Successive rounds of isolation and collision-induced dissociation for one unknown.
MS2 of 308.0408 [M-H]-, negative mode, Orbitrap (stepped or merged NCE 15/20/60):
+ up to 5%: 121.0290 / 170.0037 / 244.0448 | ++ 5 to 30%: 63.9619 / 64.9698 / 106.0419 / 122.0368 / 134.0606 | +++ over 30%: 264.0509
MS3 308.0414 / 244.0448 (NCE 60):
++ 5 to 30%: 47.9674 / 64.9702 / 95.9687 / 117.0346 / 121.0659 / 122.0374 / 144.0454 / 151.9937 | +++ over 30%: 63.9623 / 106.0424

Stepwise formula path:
C11H12F2NO5S-, minus CHFO2 gives C10H11FNO3S-
{"formula": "C11H13F2NO5S", "smiles": "COc1ccc(S(=O)(=O)NCC(F)F)c(CC(=O)O)c1"}
